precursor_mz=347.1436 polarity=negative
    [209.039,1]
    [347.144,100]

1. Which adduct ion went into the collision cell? [M-H]-
2. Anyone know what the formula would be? C18H24N2O3S
3. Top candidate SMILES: Cn1cc(S(=O)(=O)NC(=O)CCCC2CCCC2)c2ccccc21
4. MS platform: Orbitrap ID-X
5. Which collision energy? NCE 20
